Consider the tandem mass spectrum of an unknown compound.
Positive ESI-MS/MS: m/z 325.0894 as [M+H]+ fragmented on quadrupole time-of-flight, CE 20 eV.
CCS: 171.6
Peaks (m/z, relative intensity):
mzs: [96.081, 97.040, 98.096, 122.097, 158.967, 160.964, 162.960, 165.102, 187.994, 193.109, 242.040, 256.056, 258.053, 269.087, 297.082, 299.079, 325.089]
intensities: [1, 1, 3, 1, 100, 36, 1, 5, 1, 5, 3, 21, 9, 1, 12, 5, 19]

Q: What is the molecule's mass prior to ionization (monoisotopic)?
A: 324.0812
Q: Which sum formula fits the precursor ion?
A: C14H18ClN4OS+
Q: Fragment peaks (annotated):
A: 256.056 C12H15ClNOS+, 193.109 C9H13N4O+, 158.967 C6H4ClOS+, 98.096 C6H12N+
Q: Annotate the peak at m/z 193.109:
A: C9H13N4O+
Q: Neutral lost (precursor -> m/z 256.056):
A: C2H3N3
Q: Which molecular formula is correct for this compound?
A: C14H17ClN4OS
Q: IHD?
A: 8
Q: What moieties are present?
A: amide, piperidine, thiophene, aryl chloride
Q: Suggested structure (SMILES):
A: Cc1csc(C(=O)N2CCC(Cn3ccnn3)CC2)c1Cl
